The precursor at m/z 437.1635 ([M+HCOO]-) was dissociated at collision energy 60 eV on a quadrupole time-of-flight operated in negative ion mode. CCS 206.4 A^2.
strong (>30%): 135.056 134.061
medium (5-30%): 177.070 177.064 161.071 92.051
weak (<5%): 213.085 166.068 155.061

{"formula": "C22H21FN4O2", "fragments": "213.085 C13H10FN2-; 161.071 C9H9N2O-; 135.056 C7H7N2O-; 134.061 C8H8NO-; 92.051 C6H6N-", "groups": "amide, benzene ring, pyrazole, aryl fluoride", "smiles": "CC(=O)Nc1cccc(C(=O)NC2CCCc3c2cnn3-c2ccccc2F)c1", "name": "3-acetamido-N-[1-(2-fluorophenyl)-4,5,6,7-tetrahydro-1H-indazol-4-yl]benzamide"}
